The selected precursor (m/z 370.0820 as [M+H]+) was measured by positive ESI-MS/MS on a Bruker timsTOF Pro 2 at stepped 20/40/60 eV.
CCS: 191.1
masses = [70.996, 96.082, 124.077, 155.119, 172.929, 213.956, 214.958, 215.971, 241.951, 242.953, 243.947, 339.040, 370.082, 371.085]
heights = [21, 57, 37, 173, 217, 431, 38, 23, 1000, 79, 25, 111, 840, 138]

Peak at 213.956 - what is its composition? C8H5ClNS2+
Seeing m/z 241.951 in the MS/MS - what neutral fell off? C7H16N2
Give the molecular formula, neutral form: C16H20ClN3OS2
Compute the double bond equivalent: 8
Anyone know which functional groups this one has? amide, secondary amine, piperidine, thiophene, thiazole, aryl chloride
Which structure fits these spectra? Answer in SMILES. CNCC1CCCN(C(=O)c2sc(-c3ccc(Cl)s3)nc2C)C1
